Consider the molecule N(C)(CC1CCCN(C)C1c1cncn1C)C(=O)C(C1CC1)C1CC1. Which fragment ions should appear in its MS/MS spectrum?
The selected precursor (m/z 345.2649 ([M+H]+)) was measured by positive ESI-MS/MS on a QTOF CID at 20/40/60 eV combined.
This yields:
- TALL (> 30 %): 345.2646 [C20H33N4O+],192.1504 [C11H18N3+],110.0970 [C7H12N+]
- MEDIUM (5–30 %): 314.2232 [C19H28N3O+],161.1081 [C10H13N2+],135.0926 [C8H11N2+],94.0659 [C6H8N+],83.0610 [C4H7N2+]
